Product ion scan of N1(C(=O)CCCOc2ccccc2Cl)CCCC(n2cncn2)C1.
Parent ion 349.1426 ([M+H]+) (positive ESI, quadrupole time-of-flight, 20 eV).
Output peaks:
[349.143,100]
[84.081,89]
[280.110,73]
[221.140,64]
[153.114,21]
[197.037,6]
[152.107,6]
CCS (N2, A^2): 168.4
